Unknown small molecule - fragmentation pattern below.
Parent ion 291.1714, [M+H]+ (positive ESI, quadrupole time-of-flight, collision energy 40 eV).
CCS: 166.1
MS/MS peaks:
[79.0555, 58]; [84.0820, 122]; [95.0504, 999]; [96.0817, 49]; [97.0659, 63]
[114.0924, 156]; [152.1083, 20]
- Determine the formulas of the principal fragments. 114.0924 C6H12NO+, 97.0659 C6H9O+, 96.0817 C6H10N+, 95.0504 C6H7O+, 84.0820 C5H10N+, 79.0555 C6H7+
- Formula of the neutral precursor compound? C16H22N2O3
- RDBE: 7
- Resolved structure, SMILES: CC(c1ccco1)N(C(=O)NC1CC2CCC1O2)C1CC1
